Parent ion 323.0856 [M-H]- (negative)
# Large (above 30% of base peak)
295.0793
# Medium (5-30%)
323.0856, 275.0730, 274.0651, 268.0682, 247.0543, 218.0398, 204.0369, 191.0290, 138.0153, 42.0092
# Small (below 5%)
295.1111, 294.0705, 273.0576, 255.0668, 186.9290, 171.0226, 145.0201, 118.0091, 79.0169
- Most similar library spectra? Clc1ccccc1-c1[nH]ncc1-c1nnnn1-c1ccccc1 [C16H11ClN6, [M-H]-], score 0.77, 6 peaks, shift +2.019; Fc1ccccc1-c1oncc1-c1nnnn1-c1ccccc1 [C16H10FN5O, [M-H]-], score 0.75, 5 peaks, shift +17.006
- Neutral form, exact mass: 324.0935
- Deduce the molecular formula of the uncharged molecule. C16H10F2N6
- Assign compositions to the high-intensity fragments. 247.0543 C10H5F2N6-
- Determine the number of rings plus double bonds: 14
- What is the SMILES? Fc1cc(F)cc(-c2[nH]ncc2-c2nnnn2-c2ccccc2)c1
- Instrument: Orbitrap ID-X
- Energy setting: NCE 20/30/60 merged
